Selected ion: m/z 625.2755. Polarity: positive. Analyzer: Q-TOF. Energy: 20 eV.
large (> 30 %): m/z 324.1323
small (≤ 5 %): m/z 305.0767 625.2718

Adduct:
[2M+Na]+
Neutral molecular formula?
C16H19N3O3
Major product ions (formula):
324.1323 C16H19N3NaO3+
